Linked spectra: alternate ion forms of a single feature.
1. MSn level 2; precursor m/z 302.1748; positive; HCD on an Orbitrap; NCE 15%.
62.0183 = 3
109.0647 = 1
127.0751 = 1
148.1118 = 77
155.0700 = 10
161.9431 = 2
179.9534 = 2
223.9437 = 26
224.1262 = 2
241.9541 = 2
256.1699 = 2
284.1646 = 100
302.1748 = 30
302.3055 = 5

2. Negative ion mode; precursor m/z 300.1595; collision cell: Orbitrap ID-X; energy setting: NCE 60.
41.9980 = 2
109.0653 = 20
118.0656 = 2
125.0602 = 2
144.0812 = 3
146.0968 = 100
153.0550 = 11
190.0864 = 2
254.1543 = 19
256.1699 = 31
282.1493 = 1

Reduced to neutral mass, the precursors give 301.1675 from 302.1748 as [M+H]+; 301.1668 from 300.1595 as [M-H]-.
{"formula": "C18H23NO3", "fragments": "from the [M+H]+ precursor, 284.1646 C18H22NO2+; 155.0700 C8H11O3+; 148.1118 C10H14N+", "smiles": "O=C(O)C1CCCCC1C(=O)Nc1ccc2c(c1)CCCC2"}
